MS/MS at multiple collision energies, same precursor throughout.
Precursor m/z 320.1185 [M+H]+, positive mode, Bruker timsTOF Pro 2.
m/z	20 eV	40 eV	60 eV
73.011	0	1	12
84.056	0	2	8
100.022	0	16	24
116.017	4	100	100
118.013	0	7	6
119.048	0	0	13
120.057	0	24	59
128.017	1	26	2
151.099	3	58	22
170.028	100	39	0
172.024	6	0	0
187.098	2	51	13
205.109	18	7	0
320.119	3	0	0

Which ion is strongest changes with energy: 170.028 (C7H8NO2S+) at the low end, 116.017 (C4H6NOS+) at the high end.
Question: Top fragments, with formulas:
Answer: 205.109 C10H13N4O+, 187.098 C10H11N4+, 170.028 C7H8NO2S+, 151.099 C7H11N4+, 128.017 C5H6NOS+, 120.057 C6H6N3+, 116.017 C4H6NOS+, 100.022 C4H6NS+
Question: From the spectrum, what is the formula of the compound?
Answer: C14H17N5O2S
Question: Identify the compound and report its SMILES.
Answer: O=c1scc(C)n1CCC(=O)Nc1ccn(CCCC#N)n1
